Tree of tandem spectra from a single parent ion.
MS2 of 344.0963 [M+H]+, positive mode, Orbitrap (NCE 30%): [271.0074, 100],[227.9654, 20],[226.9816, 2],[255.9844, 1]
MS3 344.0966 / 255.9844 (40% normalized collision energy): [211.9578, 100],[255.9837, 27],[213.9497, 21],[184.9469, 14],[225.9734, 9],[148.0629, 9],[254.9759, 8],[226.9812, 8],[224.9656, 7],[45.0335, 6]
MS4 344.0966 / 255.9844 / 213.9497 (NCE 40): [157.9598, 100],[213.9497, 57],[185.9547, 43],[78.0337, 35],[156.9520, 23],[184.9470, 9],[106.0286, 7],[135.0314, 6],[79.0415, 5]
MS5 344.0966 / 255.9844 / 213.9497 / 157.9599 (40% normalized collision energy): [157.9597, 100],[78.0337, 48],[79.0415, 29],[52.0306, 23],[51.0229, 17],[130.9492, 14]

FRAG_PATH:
C14H23BrN3O2+, minus C5H14N gives C9H9BrN2O2+, minus C2H4N gives C7H5BrNO2+, minus C2O2 gives C5H5BrN+
Q: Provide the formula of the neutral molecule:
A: C14H22BrN3O2
Q: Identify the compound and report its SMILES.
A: c1(N)cc(OC)c(C(=O)NCCN(CC)CC)cc1Br
Q: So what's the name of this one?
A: bromopride
